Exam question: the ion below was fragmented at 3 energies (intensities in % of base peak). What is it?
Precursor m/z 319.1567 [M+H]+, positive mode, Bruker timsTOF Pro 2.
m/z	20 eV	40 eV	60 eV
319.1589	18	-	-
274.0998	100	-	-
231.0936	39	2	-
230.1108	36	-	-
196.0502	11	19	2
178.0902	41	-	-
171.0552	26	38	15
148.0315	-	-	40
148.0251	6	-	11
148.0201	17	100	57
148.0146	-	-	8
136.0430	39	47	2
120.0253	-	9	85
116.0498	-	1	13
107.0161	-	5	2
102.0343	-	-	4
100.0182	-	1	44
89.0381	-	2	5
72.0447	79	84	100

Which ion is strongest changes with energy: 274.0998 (C14H13FN3O2+) at the low end, 72.0447 (C3H6NO+) at the high end.
1. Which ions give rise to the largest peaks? 274.0998 C14H13FN3O2+, 231.0936 C13H12FN2O+, 230.1108 C13H13FN3+, 196.0502 C11H6N3O+, 178.0902 C10H11FN2+, 171.0552 C10H7N2O+, 148.0201 C8H3FNO+, 136.0430 C7H5FN2+
2. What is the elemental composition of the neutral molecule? C16H19FN4O2
3. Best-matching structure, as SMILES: CN(C)C(=O)NC1CCN(C(=O)c2ccc(F)c(C#N)c2)CC1
